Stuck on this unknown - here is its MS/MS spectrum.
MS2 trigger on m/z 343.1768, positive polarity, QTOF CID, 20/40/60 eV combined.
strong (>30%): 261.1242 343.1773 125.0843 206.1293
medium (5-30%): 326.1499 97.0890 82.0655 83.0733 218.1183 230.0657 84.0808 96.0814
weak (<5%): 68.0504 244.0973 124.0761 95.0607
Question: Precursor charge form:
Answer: [M+H]+
Question: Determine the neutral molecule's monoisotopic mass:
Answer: 342.1692
Question: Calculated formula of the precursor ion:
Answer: C18H23N4O3+
Question: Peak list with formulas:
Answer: 326.1499 C18H20N3O3+; 261.1242 C14H17N2O3+; 206.1293 C11H16N3O+; 97.0890 C6H11N+; 82.0655 C5H8N+
Question: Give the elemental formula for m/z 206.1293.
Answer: C11H16N3O+
Question: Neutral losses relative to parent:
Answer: H3N (ammonia) to 326.1499
Question: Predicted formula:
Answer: C18H22N4O3
Question: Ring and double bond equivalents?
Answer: 10
Question: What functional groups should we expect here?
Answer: amide; benzene ring; pyrrolidine; pyrazole
Question: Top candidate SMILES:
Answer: Cc1cnn(CC2CCCN2C(=O)COc2ccc(C(N)=O)cc2)c1
